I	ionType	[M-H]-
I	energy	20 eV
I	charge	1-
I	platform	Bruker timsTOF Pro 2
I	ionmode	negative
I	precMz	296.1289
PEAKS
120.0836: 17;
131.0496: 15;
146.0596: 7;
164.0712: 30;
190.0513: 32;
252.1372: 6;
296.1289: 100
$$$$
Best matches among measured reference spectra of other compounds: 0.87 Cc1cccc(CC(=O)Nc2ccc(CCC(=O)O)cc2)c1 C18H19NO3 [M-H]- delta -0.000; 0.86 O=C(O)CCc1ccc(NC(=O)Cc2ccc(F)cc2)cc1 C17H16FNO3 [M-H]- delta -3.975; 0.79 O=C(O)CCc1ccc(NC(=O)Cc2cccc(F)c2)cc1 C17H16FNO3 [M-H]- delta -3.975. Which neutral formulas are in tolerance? C18H19NO3 (-1.1 ppm), C13H28ClNS2 (+3.4 ppm), C8H20FN7O2S (-7.2 ppm), C14H15N7O (+8.0 ppm), C12H21F2NO5 (-8.8 ppm); 28 CHNOPSFCl formulas within 10 ppm. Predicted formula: C18H19NO3. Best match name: 3-{4-[2-(4-methylphenyl)acetamido]phenyl}propanoic acid. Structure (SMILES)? Cc1ccc(CC(=O)Nc2ccc(CCC(=O)O)cc2)cc1.
